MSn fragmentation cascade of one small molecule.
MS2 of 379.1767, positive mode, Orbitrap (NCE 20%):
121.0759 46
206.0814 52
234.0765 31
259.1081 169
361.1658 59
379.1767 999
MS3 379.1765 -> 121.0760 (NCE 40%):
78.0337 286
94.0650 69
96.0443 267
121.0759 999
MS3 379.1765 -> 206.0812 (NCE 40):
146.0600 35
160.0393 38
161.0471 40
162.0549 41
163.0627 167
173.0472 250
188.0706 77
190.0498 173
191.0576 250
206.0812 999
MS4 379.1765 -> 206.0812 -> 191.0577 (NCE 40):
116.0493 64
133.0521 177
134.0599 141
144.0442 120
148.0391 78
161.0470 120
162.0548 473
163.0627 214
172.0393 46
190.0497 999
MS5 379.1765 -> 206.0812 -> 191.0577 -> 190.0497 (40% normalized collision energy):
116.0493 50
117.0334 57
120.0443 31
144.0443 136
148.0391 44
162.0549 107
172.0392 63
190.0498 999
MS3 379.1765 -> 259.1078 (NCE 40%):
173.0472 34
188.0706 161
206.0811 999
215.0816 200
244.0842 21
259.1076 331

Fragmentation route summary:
C21H23N4O3+ -(C14H14N2O3)-> C7H9N2+
C21H23N4O3+ -(C7H8N2)-> C14H15N2O3+
- Adduct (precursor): [M+H]+
- Which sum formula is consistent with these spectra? C21H22N4O3
- Molecular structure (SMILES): COc1ccc2nc(C(=O)N3CCN(c4ccccn4)CC3)cc(OC)c2c1
